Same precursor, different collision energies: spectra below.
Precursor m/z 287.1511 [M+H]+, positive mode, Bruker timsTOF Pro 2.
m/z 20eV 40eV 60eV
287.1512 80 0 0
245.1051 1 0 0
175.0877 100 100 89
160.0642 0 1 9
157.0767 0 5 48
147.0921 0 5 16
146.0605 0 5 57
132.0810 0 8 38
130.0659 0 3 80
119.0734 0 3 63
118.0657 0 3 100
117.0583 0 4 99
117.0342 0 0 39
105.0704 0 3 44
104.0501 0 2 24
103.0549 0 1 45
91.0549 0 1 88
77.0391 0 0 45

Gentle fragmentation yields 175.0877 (C10H11N2O+) as the main ion, while stronger fragmentation makes 118.0657 (C8H8N+) the main ion.
Q: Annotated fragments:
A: 175.0877 C10H11N2O+, 157.0767 C10H9N2+, 147.0921 C9H11N2+, 146.0605 C9H8NO+, 132.0810 C9H10N+, 130.0659 C9H8N+, 119.0734 C8H9N+, 118.0657 C8H8N+
Q: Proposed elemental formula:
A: C15H18N4O2
Q: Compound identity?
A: 6-({[3-(propan-2-yl)-1,2,4-oxadiazol-5-yl]methyl}amino)-1,2,3,4-tetrahydroisoquinolin-1-one
Q: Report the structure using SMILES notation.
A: CC(C)c1noc(CNc2ccc3c(c2)CCNC3=O)n1
